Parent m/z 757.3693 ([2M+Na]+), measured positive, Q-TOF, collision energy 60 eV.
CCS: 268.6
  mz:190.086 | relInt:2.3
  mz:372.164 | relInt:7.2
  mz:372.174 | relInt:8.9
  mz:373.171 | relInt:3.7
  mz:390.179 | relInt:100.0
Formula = C21H25N3O3
Fragments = 390.179 C21H25N3NaO3+
Smiles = O=C(CN1CCCCCCC1=O)Nc1cccc(OCc2ccccn2)c1
